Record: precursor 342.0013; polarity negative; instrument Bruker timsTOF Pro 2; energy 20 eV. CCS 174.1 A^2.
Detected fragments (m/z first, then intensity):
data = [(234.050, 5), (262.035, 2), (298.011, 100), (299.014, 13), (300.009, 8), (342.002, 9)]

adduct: [M-H]-
formula: C14H11ClFNO4S
smiles: Cc1ccc(NS(=O)(=O)c2ccc(C(=O)O)cc2Cl)c(F)c1
name: 3-chloro-4-[(2-fluoro-4-methylphenyl)sulfamoyl]benzoic acid
